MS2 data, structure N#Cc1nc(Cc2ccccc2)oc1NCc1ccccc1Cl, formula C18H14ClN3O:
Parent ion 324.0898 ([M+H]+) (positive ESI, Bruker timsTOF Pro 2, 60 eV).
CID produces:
peakList:
- [89.039, 24, "C7H5+"]
- [91.054, 4, "C7H7+"]
- [99.000, 13]
- [125.016, 100, "C7H6Cl+"]
CCS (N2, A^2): 179.5
